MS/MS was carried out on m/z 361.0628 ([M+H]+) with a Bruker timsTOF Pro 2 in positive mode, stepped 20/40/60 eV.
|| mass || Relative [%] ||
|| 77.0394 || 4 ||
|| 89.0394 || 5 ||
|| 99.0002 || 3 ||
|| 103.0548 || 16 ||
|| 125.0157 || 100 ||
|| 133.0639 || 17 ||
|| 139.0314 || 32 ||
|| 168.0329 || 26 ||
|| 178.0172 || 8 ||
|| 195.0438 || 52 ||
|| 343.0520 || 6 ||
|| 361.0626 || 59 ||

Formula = C17H14Cl2N4O
Fragments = 195.0438 C8H8ClN4+; 139.0314 C8H8Cl+; 125.0157 C7H6Cl+
Smiles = O=C(CCc1ccc(Cl)cc1)Nc1cc(Cl)ccc1-n1cncn1
